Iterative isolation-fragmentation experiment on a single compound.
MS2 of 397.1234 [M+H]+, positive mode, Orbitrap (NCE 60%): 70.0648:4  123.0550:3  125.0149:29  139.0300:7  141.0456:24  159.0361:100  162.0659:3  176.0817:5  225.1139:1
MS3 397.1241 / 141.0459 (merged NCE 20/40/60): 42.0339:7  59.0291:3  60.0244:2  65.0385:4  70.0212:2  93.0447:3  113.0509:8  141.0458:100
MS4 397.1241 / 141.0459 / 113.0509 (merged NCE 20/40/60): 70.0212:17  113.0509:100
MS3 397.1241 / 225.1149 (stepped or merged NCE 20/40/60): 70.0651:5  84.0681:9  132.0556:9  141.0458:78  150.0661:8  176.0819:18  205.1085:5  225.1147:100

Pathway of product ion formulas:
C18H20ClF2N4O2+, minus C12H14ClFN2O gives C6H6FN2O+, minus CO gives C5H6FN2+
C18H20ClF2N4O2+, minus C8H6ClFO gives C10H14FN4O+
Question: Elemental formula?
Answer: C18H19ClF2N4O2
Question: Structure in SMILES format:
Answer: Cn1cc(C(=O)N2CCN(C(=O)Cc3ccc(Cl)cc3)CC2)c(C(F)F)n1
